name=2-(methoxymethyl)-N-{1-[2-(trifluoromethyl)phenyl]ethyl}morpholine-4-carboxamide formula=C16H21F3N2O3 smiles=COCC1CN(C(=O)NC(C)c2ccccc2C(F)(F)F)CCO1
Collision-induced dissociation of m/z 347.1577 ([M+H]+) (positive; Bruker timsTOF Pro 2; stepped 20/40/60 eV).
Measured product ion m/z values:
74.0603 (0.06); 100.0762 (0.19); 132.1023 (1.00); 133.0454 (0.16); 153.0518 (0.10); 175.1088 (0.06); 327.1522 (0.06); 347.1585 (0.15)
CCS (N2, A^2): 172.1
